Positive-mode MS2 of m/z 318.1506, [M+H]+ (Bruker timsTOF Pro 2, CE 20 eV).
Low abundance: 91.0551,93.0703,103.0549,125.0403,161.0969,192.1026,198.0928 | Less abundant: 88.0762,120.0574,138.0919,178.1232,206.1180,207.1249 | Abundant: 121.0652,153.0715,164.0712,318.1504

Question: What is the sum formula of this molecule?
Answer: C18H20FNO3
Question: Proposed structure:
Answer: CCC(Oc1ccccc1F)C(=O)NCCc1ccccc1O
